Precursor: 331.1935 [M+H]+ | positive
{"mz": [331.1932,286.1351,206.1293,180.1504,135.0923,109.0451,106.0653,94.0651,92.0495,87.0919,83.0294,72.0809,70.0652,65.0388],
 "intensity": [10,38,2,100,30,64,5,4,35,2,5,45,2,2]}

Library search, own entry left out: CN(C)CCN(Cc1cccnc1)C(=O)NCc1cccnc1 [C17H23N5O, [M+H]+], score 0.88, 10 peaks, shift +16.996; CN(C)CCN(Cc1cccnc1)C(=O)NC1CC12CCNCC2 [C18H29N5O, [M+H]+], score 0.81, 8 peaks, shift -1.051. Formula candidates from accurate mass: C20H27ClN2 (-0.2 ppm), C18H23FN4O (+1.9 ppm), C18H31FS2 (+3.3 ppm), C11H20F2N10 (+6.6 ppm), C13H26N6O2S (+7.4 ppm); 30 CHNOPSFCl formulas within 10 ppm. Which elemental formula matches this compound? C18H23FN4O. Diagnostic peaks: 109.0451 = fluorobenzyl. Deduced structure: C(CN(C)C)N(Cc1cccnc1)C(=O)NCc1ccccc1F. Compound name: 3-[2-(dimethylamino)ethyl]-1-[(2-fluorophenyl)methyl]-3-[(pyridin-3-yl)methyl]urea. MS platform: Bruker timsTOF Pro 2. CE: 20/40/60 eV combined. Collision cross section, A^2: 177.0.
